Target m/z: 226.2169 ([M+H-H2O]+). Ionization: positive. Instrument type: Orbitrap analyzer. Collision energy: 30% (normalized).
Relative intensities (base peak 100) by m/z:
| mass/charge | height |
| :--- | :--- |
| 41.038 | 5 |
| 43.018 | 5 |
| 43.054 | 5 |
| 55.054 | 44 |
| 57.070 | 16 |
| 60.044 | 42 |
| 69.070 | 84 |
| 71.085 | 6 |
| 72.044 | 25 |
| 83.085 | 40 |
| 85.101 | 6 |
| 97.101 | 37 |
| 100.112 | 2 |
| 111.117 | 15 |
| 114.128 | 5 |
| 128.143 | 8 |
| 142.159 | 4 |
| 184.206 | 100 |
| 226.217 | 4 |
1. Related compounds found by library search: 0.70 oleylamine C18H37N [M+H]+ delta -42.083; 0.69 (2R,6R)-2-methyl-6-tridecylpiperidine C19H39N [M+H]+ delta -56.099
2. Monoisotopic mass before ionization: 243.2198
3. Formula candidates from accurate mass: C14H29NO2 (+1.5 ppm)
4. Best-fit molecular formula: C14H29NO2
5. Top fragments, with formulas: 184.206 C12H26N+, 69.070 C5H9+, 55.054 C4H7+
6. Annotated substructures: amide, alcohol, long alkyl chain
7. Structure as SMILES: CC(=O)NCCCCCCCCCC(C)(C)O
